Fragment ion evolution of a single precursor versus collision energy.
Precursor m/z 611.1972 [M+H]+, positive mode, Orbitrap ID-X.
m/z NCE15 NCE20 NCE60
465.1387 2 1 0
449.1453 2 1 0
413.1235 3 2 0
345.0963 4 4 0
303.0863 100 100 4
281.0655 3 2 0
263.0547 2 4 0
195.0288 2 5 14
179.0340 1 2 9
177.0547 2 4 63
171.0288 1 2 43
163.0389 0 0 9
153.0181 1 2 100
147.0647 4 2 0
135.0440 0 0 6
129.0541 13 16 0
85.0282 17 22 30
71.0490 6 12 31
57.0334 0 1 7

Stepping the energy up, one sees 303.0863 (C16H15O6+) lose its lead to 153.0181 (C7H5O4+).
Fragments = 303.0863 C16H15O6+; 195.0288 C9H7O5+; 177.0547 C10H9O3+; 171.0288 C7H7O5+; 153.0181 C7H5O4+; 129.0541 C6H9O3+; 85.0282 C4H5O2+; 71.0490 C4H7O+
Formula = C28H34O15
Smiles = COc1ccc(C2CC(=O)c3c(O)cc(OC4OC(CO)C(O)C(O)C4OC4OC(C)C(O)C(O)C4O)cc3O2)cc1O
Name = Neohesperidin
